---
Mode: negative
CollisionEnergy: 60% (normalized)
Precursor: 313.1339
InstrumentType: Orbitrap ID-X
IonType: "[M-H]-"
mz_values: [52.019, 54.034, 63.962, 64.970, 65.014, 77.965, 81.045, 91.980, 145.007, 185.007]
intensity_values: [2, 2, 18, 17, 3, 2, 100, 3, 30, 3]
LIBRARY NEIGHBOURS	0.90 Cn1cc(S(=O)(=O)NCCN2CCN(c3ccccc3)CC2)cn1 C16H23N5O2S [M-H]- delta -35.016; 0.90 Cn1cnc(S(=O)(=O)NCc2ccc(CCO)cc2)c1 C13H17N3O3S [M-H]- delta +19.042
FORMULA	C13H22N4O3S
SMILES	Cn1cc(S(=O)(=O)NCC2(N3CCOCC3)CCC2)cn1
